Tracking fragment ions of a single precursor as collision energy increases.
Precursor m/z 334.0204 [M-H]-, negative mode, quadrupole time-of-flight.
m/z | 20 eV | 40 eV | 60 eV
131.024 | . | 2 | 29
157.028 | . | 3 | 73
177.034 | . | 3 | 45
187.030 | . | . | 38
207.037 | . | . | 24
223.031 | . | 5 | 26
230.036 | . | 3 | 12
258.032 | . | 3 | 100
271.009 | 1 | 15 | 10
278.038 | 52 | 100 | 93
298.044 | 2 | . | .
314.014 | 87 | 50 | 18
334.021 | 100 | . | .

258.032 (C15H4N3O2-) becomes the base peak at high energy, while 334.021 (C15H7ClF2N3O2-) holds that role at low energy.
Question: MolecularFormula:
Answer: C15H8ClF2N3O2
Question: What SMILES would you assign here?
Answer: O=C(Nc1cc2c(=O)[nH]cnc2cc1F)c1ccc(F)c(Cl)c1
